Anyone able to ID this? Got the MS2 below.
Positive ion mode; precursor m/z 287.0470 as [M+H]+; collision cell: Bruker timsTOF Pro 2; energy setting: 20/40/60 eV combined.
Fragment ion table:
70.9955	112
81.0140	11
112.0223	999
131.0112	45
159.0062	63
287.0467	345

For [M+H]+ the neutral molecule weighs 287.0470 - 1.0073 = 286.0397.
Within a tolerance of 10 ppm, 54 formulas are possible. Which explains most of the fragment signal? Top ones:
C11H8F2N2O5 -1.4 ppm, 100%
C12H9F3N2OS +3.3 ppm, 100%
C12H12F2N2S2 -4.5 ppm, 100%
Explained-intensity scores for C12H9F3N2OS and C11H8F2N2O5 are indistinguishable; the molecular formula is C12H9F3N2OS (+3.3 ppm, RDBE 8).
Annotated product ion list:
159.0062 C7H2F3O+, loss of C5H8N2S
131.0112 C6H2F3+, loss of C6H8N2OS
The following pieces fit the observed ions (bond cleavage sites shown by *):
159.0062 *C(=O)c1c(F)ccc(F)c1F
131.0112 *c1c(F)ccc(F)c1F
It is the C12H9F3N2OS compound drawn as Cc1nc(CNC(=O)c2c(F)ccc(F)c2F)cs1.
